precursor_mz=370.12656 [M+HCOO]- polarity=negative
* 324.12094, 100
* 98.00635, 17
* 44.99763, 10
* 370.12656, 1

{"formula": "C15H23N3OS2", "rdbe": "6", "smiles": "O=C(NCC1CCN(C2CCSC2)CC1)Nc1cccs1", "instrument": "Orbitrap ID-X", "collision_energy": "stepped or merged NCE 15/20/60"}
